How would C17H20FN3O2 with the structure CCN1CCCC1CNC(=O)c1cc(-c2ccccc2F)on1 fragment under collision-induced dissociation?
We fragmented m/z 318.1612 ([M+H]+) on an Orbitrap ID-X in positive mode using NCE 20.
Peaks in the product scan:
318.1613:100 112.1116:15
